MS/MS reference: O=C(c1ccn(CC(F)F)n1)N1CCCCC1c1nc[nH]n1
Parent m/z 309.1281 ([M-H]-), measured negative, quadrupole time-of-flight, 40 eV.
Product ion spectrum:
+++ (>30%): 134.0728 [C7H8N3-]
++ (5-30%): 91.0298 [C5H3N2-] 132.0558 [C7H6N3-] 134.0351 [C6H4N3O-] 154.0371
